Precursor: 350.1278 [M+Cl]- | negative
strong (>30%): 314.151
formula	C17H21N3O3
fragments	314.151 C17H20N3O3-
groups	amide; methoxy; benzene ring; pyrazole
smiles	COc1cccc(-c2cc(NC(=O)C3CCOCC3)n(C)n2)c1
instrument	Orbitrap ID-X
collision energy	NCE 20
